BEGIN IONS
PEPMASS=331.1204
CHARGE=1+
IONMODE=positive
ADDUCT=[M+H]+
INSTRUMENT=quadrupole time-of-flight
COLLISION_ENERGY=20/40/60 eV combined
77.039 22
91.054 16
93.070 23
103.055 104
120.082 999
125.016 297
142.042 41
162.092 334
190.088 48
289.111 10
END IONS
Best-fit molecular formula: C18H19ClN2O2
Structure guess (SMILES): CC(=O)NC(Cc1ccccc1)C(=O)NCc1ccc(Cl)cc1
